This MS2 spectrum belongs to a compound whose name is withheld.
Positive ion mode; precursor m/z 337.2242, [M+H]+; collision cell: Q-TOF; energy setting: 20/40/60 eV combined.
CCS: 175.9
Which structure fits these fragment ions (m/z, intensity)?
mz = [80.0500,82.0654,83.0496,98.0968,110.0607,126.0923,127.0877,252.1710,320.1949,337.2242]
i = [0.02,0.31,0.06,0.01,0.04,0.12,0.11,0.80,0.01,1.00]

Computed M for [M+H]+: 337.2242 - 1.0073 = 336.2169
18 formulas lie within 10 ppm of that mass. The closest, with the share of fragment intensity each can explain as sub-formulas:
C10H28N10OS +0.3 ppm, 100%
C17H28N4O3 +2.3 ppm, 100%
C11H29N8O2P +5.4 ppm, 100%
C10H25FN10O2 +6.9 ppm, 100%
C15H27F3N4O +9.6 ppm, 100%
Tied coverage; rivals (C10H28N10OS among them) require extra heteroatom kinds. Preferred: C17H28N4O3, +2.3 ppm, RDBE 6.
MS2 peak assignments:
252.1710 C13H22N3O2+, loss of C4H7NO
127.0877 C6H11N2O+, loss of C11H18N2O2
126.0923 C7H12NO+, loss of C10H17N3O2
110.0607 C6H8NO+, loss of C11H21N3O2
83.0496 C5H7O+, loss of C12H22N4O2
82.0654 C5H8N+, loss of C12H21N3O3
Fragment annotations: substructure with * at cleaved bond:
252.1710 *N1CCC(Cc2nc(C3CCOCC3)no2)CC1
126.0923 *CC1CCN(C(*)=O)CC1
110.0607 *C(=O)N1CCC(*)CC1
83.0496 *C1CCOCC1
Pretty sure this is (2S)-2-amino-1-(4-{[3-(oxan-4-yl)-1,2,4-oxadiazol-5-yl]methyl}piperidin-1-yl)butan-1-one, C17H28N4O3, SMILES C1CC(c2noc(CC3CCN(C(=O)C(N)CC)CC3)n2)CCO1.
